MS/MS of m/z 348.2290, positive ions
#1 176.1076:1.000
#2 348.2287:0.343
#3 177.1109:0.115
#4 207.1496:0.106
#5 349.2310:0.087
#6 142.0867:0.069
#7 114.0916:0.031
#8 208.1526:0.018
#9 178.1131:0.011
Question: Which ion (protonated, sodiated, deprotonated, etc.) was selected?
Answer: [M+H]+
Question: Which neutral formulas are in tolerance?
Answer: C19H29N3O3 (+2.4 ppm), C18H34ClNO3 (-2.9 ppm), C13H30N7O2P (+5.4 ppm), C16H30F5NO (-8.7 ppm), C24H29NO (-9.2 ppm); 19 CHNOPSFCl formulas within 10 ppm
Question: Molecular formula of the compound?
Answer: C19H29N3O3
Question: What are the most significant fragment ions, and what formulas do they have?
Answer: 207.1496 C12H19N2O+, 176.1076 C11H14NO+, 142.0867 C7H12NO2+, 114.0916 C6H12NO+
Question: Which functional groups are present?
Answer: amide; aniline nitrogen; benzene ring; morpholine
Question: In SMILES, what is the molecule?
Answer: CC(=O)NC(C(=O)N(C)Cc1ccccc1N1CCOCC1)C(C)C
Question: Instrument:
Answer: Bruker timsTOF Pro 2
Question: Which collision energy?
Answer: 20 eV
Question: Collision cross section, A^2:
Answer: 178.0
